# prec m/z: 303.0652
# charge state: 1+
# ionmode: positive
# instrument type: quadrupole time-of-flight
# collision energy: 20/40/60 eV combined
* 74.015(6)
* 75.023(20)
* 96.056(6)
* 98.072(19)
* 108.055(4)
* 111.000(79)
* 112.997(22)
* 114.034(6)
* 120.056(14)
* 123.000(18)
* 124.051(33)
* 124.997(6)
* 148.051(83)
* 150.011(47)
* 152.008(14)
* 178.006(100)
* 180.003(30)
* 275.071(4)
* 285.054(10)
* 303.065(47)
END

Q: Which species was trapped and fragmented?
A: [M+H]+
Q: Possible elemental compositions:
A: C11H20ClFO2S2 (+0.6 ppm), C6H13Cl2FN8O (+1.9 ppm), C14H11ClN4O2 (+2.9 ppm), C7H13F3N6S2 (-5.3 ppm); 68 CHNOPSFCl formulas within 10 ppm
Q: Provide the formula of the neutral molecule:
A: C14H11ClN4O2
Q: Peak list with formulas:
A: 178.006 C9H5ClNO+; 150.011 C8H5ClN+; 124.051 C5H6N3O+; 111.000 C6H4Cl+; 75.023 C6H3+
Q: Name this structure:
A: 3-(3-chlorophenyl)-N-(1-methyl-1H-pyrazol-3-yl)-1,2-oxazole-5-carboxamide
Q: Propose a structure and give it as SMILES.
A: Clc1cccc(-c2cc(C(=O)Nc3ccn(C)n3)on2)c1
